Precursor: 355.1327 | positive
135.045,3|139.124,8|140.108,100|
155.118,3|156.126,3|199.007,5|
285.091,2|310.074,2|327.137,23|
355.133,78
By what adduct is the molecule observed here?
[M+H]+
Deduce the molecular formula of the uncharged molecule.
C16H22N2O5S
Calculate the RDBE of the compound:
7
Functional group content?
lactam; sulfonamide; benzene ring; piperazine
Can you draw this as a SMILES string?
CCN1CCN(S(=O)(=O)c2cccc3c2OCCO3)C(C)(C)C1=O
Which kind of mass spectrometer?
Bruker timsTOF Pro 2
Collision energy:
20 eV
Collision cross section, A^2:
174.6
